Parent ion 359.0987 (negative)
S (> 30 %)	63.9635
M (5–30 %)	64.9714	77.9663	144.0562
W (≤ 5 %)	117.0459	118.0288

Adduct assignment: [M-H]-. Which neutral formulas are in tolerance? C17H17FN4O2S (+1.0 ppm), C9H18F2N6O5S (+9.0 ppm), C21H19ClF2O (-9.1 ppm); 111 CHNOPSFCl formulas within 10 ppm. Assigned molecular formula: C17H17FN4O2S. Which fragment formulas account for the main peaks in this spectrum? 144.0562 C8H6N3-; 77.9663 NO2S-; 64.9714 HO2S-; 63.9635 O2S-. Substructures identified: sulfonamide; benzene ring; aryl fluoride. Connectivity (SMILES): CC(NS(=O)(=O)Cc1ccc(F)cc1)c1ccc(-n2cncn2)cc1. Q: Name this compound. 1-(4-fluorophenyl)-N-{1-[4-(1H-1,2,4-triazol-1-yl)phenyl]ethyl}methanesulfonamide. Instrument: Bruker timsTOF Pro 2. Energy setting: 60 eV. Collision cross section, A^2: 183.1.
